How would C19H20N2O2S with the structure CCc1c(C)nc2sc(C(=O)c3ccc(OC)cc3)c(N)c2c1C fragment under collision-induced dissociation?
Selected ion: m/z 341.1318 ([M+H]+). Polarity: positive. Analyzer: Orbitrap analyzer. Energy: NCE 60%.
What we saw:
mz = np.array([95.049,125.060,135.044,178.068,190.055,191.064,205.079,231.095,233.074,269.111,283.090,297.105,298.113,309.105,311.085,325.100,326.108,341.131])
height = np.array([4,3,75,15,5,3,97,5,48,4,10,100,4,9,22,45,30,41])
